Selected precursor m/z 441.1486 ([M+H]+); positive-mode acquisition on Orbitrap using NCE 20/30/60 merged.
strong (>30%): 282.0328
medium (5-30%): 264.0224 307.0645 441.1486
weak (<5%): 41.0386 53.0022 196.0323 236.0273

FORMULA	C23H22ClFN4O2
SMILES	Cc1ccncc1N1CCN(C(=O)c2cn(C3CC3)c3cc(Cl)c(F)cc3c2=O)CC1
